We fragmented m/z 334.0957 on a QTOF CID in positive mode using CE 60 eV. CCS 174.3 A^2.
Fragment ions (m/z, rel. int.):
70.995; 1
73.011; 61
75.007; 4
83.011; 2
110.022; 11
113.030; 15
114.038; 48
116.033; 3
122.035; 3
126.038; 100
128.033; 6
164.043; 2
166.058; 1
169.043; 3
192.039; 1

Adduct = [M+H]+
Precursor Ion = C12H15F3N5OS+
Formula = C12H14F3N5OS
Rdbe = 7
Groups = urea; pyrazole; thiazole; trifluoromethyl
Smiles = Cc1cnc(CCNC(=O)Nc2cnn(CC(F)(F)F)c2)s1
